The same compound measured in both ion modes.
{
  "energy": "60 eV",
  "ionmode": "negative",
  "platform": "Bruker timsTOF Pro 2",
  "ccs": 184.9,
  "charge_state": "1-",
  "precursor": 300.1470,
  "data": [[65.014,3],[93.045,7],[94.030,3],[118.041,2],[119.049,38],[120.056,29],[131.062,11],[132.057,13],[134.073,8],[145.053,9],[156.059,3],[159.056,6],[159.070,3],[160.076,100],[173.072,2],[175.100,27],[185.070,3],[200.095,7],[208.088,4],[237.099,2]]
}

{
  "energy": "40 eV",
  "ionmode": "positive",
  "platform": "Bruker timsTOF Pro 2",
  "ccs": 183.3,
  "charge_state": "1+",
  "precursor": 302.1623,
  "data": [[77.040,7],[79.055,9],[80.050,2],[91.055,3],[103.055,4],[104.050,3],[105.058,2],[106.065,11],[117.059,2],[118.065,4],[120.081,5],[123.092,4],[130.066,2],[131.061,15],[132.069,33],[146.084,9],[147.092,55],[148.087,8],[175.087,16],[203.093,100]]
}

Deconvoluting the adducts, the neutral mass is 301.1543 from 300.1470 as [M-H]-; 301.1550 from 302.1623 as [M+H]+.
{"formula": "C15H19N5O2", "fragments": "from the [M-H]- precursor, 175.100 C9H11N4-, 134.073 C7H8N3-, 132.057 C7H6N3-, 120.056 C6H6N3-, 93.045 C5H5N2-", "smiles": "Cc1nn(C)c(C)c1-c1cc(C(=O)NC2C3COCC32)[nH]n1"}
